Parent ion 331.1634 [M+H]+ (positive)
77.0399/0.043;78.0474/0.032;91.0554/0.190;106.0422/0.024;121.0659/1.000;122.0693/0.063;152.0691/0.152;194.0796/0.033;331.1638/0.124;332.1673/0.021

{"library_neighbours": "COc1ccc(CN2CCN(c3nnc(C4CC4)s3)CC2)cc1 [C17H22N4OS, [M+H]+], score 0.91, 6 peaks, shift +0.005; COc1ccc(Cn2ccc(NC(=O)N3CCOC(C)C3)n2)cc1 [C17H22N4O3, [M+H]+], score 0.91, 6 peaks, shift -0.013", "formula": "C16H21F3N2O2", "fragments": "194.0796 C8H11F3NO+, 152.0691 C6H9F3N+", "name": "1-(5-{[(3-methoxyphenyl)methyl]amino}-2-(trifluoromethyl)piperidin-1-yl)ethan-1-one", "smiles": "COc1cccc(CNC2CCC(C(F)(F)F)N(C(C)=O)C2)c1", "instrument": "Bruker timsTOF Pro 2", "collision_energy": "stepped 20/40/60 eV", "ccs": "177.5"}
